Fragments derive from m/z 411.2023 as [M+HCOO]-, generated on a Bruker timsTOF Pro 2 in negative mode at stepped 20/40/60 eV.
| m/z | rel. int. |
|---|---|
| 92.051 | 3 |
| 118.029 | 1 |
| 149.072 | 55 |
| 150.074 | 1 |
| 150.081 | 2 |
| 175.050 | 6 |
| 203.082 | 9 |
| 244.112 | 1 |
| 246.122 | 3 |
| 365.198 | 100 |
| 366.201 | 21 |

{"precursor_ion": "C22H27N4O4-", "formula": "C21H26N4O2", "smiles": "CNC(=O)c1cccc(NC(=O)C(C)N2CCN(C)c3ccccc3C2)c1"}
